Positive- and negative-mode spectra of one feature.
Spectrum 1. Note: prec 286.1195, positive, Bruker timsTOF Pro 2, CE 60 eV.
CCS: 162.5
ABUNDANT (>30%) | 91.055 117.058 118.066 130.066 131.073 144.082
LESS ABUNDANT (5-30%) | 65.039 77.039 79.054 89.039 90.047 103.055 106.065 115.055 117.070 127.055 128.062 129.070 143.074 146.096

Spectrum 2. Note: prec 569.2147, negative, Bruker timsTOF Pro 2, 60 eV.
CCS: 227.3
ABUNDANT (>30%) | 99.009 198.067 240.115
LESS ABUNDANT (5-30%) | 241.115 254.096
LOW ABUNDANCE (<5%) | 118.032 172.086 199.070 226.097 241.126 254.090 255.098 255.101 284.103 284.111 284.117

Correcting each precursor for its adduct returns 285.1122 from 286.1195 as [M+H]+; 285.1110 from 569.2147 as [2M-H]-.
- Elemental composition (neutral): C15H15N3O3
- Peak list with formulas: from the [M+H]+ precursor, 144.082 C10H10N+, 131.073 C9H9N+, 130.066 C9H8N+, 118.066 C8H8N+, 91.055 C7H7+
- Can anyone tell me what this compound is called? 5-oxo-1-{3-[(1H-pyrazol-1-yl)methyl]phenyl}pyrrolidine-3-carboxylic acid
- Enter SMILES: O=C(O)C1CC(=O)N(c2cccc(Cn3cccn3)c2)C1
